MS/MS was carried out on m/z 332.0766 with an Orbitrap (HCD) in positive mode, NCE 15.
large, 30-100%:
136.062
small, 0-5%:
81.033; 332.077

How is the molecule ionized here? [M+H]+
What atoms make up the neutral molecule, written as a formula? C10H14N5O6P
Determine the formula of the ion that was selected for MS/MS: C10H15N5O6P+
Annotate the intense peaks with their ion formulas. 136.062 C5H6N5+, 81.033 C5H5O+
Is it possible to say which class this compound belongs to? Purine deoxyribonucleotides
Natural-product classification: Carbohydrates > Nucleosides > Purine nucleos(t)ides
Functional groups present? alcohol; phosphate; imidazole; pyrimidine
Structure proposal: Nc1ncnc2c1ncn2C1CC(O)C(COP(=O)(O)O)O1
